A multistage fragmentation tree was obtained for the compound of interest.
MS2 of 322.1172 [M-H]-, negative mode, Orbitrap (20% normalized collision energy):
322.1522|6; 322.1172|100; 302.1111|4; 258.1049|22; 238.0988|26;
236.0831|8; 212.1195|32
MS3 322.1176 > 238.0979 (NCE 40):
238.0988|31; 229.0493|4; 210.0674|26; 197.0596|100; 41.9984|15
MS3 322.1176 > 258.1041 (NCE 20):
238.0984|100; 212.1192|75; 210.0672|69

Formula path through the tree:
C16H15F3N3O- -(C2H3F3)-> C14H12N3O-
C16H15F3N3O- -(C2H2F2)-> C14H13FN3O-
1. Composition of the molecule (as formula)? C16H16F3N3O
2. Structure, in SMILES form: O=C(CC(F)(F)F)Nc1cccc(-c2cn3c(n2)CCCC3)c1
